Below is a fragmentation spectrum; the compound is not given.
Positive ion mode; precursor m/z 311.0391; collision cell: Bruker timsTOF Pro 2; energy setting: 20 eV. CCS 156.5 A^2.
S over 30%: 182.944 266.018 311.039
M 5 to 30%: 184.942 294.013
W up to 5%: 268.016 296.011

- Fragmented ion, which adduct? [M+H]+
- Neutral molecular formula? C13H15BrN2O2
- Substance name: 1-(2-bromobenzoyl)piperidine-4-carboxamide
- Canonical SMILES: NC(=O)C1CCN(C(=O)c2ccccc2Br)CC1
